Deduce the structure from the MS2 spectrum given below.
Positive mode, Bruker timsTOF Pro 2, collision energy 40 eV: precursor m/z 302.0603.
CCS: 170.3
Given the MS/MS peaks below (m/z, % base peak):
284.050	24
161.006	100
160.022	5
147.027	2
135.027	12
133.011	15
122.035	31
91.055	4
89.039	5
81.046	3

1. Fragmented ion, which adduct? [M+H]+
2. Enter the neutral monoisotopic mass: 301.0521
3. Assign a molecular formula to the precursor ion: C14H12N3O3S+
4. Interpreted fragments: 284.050 C14H10N3O2S+, 161.006 C9H5OS+, 160.022 C9H6NS+, 135.027 C8H7S+, 133.011 C8H5S+, 122.035 C5H4N3O+
5. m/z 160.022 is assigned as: C9H6NS+
6. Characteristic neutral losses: H2O (water) to 284.050
7. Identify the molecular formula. C14H11N3O3S
8. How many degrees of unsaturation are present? 11
9. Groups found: carboxylic acid; amide; benzene ring; thiophene; pyrazole
10. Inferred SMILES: O=C(O)Cn1ccc(NC(=O)c2cc3ccccc3s2)n1
